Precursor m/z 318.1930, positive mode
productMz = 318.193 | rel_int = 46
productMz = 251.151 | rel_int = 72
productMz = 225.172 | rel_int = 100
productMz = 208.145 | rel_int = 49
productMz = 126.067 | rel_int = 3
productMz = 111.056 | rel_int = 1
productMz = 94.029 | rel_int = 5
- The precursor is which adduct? [M+H]+
- Which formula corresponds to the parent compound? C16H23N5O2
- Annotated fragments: 251.151 C12H19N4O2+; 225.172 C11H21N4O+; 208.145 C11H18N3O+; 126.067 C5H8N3O+; 94.029 C5H4NO+
- SMILES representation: Cn1nc(CC2CCCCC2NC(=O)c2ccc[nH]2)n(C)c1=O
- Instrument: Bruker timsTOF Pro 2
- Energy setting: 20 eV
- Collision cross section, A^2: 178.7
